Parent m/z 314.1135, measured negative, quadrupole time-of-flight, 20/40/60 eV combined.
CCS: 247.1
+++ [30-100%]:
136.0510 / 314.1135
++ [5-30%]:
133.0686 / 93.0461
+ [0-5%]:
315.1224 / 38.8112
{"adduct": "[M-H]-", "formula": "C16H17N3O4", "smiles": "COc1ccc(C(CC(=O)O)NC(=O)c2cnc(C)cn2)cc1"}
